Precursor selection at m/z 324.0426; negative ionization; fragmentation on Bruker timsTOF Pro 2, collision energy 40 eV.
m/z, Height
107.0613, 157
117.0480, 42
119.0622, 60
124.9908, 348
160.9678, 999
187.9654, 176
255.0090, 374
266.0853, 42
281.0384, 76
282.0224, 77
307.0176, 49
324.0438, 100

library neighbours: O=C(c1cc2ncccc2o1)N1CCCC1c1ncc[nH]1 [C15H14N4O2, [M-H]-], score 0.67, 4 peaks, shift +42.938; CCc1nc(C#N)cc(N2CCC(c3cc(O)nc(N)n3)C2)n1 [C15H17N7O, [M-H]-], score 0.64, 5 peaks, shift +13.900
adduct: [M-H]-
neutral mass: 325.0497
formula: C13H13Cl2N5O
rdbe: 9
smiles: Nc1nc(O)cc(C2CCN(c3ncc(Cl)cc3Cl)C2)n1
